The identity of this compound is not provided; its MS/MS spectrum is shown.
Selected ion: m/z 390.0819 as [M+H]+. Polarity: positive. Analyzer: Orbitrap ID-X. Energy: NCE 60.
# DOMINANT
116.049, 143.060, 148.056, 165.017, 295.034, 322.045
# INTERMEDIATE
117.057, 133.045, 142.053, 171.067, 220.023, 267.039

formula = C20H12FN5OS
smiles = O=c1[nH]c(-c2ccnc(-n3cccn3)c2)nc2cc(-c3ccc(F)cc3)sc12
